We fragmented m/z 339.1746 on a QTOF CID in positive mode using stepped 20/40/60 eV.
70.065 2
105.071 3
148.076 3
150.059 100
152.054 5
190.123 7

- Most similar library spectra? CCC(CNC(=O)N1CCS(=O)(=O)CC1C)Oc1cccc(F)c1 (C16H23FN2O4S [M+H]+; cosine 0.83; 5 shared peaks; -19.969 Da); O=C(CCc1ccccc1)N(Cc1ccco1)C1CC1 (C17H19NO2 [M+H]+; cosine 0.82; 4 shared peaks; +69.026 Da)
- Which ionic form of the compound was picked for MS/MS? [M+NH4]+
- MONOISOTOPIC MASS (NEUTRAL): 321.1399
- What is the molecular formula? C17H23NO3S
- Structural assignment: Cc1ccc(C(=O)N(CCS(C)(=O)=O)C2CC2)c2c1CCC2
